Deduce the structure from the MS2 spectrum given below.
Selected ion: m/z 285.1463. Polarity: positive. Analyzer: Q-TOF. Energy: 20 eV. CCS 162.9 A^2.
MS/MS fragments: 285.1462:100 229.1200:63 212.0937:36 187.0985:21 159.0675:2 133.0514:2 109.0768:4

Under [M+H]+, neutral M equals 285.1463 - 1.0073 = 284.1390 Da.
How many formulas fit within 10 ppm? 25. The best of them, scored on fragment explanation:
C14H16N6O +1.6 ppm, 100%
C12H21N4O2P -4.2 ppm, 84%
C9H16F4N6 +6.2 ppm, 97%
C13H20N2O5 +6.3 ppm, 82%
C11H22F2N2O2S +7.1 ppm, 97%
Given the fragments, C14H16N6O is the most plausible formula (+1.6 ppm; RDBE 10).
Here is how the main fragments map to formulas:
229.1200 C11H13N6+, loss of C3H4O
212.0937 C11H10N5+, loss of C3H7NO
187.0985 C10H11N4+, loss of C4H6N2O
109.0768 C6H9N2+, loss of C8H8N4O
Substructures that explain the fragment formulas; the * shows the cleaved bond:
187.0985 *C1CCCN(c2nccnc2C#N)C1
Output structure CCc1nc(C2CCCN(c3nccnc3C#N)C2)no1, formula C14H16N6O.
